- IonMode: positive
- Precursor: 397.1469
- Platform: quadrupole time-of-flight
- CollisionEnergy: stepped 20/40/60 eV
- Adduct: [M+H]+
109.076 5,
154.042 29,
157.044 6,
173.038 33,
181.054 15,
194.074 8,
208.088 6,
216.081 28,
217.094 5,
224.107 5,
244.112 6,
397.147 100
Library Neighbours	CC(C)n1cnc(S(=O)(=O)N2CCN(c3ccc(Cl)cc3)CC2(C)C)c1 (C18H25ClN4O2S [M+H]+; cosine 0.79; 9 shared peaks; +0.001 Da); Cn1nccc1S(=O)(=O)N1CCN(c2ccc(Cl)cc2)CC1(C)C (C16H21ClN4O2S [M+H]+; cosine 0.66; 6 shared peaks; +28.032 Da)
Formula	C18H25ClN4O2S
Precursor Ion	C18H26ClN4O2S+
Rdbe	8
Groups	aniline nitrogen, sulfonamide, benzene ring, piperazine, imidazole, aryl chloride
Smiles	CCn1cc(S(=O)(=O)N2CCN(c3ccc(Cl)cc3)CC2(C)C)nc1C
